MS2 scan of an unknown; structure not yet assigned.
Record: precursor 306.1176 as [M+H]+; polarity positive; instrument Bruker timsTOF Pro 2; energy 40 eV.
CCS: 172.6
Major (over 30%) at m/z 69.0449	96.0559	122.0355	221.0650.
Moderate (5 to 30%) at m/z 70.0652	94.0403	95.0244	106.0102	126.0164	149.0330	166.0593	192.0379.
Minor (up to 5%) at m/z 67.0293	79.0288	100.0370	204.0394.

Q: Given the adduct [M+H]+, what is the neutral mass? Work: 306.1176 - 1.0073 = 305.1103 Da.
Taking C11H14F3N5O2 from the 36 candidates at 10 ppm (+1.2 ppm error, RDBE 6).
Breaking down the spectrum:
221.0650 C7H8F3N4O+, loss of C4H7NO
192.0379 C6H5F3N3O+, loss of C5H10N2O
126.0164 C3H3F3NO+, loss of C8H12N4O
106.0102 C3H2F2NO+, loss of C8H13FN4O
96.0559 C4H6N3+, loss of C7H9F3N2O2
94.0403 C4H4N3+, loss of C7H11F3N2O2
69.0449 C3H5N2+, loss of C8H10F3N3O2
Taken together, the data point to C(F)(F)(F)CNC(=O)Nc1cnn(CC(=O)NC2CC2)c1 (C11H14F3N5O2).
